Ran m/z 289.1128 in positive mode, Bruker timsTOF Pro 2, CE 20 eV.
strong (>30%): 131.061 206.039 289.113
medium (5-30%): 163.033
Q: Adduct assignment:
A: [M+H]+
Q: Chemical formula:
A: C14H16N4OS
Q: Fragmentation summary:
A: 163.033 C8H7N2S+; 131.061 C8H7N2+
Q: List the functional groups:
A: thioether; pyridine; imidazole
Q: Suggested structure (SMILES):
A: C(Sc1nnc(C(C)(C)C)o1)c1cn2ccccc2n1
